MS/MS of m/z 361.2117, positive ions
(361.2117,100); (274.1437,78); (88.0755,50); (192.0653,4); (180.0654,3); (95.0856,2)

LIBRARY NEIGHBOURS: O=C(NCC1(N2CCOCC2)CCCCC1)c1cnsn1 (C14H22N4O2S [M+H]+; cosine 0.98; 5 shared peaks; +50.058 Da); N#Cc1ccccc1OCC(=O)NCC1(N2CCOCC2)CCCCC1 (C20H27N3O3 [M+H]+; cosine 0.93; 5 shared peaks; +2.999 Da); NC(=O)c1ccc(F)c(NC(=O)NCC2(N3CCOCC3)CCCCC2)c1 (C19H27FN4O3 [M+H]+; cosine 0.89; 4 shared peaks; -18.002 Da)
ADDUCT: [M+H]+
FORMULA: C20H28N2O4
SMILES: O=C(NCC1(N2CCOCC2)CCCCC1)C1COc2ccccc2O1
INSTRUMENT: Orbitrap ID-X
COLLISION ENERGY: NCE 20%
